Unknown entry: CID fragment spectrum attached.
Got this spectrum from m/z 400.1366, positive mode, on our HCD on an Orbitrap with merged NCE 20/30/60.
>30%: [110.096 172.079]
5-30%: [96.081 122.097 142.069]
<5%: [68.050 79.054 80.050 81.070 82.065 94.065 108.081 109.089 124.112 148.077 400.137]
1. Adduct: [M+H]+
2. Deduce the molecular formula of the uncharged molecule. C17H25N3O4S2
3. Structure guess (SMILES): CCNS(=O)(=O)c1ccc(C(=O)N=S2(=O)CCCC3(CCCN3)C2)cc1
